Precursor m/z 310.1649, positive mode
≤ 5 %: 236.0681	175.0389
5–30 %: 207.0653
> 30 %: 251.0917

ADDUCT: [M]+
FORMULA: C16H24NO5+
FRAGMENTS: 251.0917 C13H15O5+, 207.0653 C11H11O4+, 175.0389 C10H7O3+
CLASS: Cinnamic acids and derivatives / Hydroxycinnamic acids and derivatives
SMILES: [N+](C)(C)(C)CCOC(=O)C=Cc1cc(OC)c(O)c(OC)c1
NAME: sinapine iodide
INSTRUMENT: Orbitrap ID-X
COLLISION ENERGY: NCE 30%
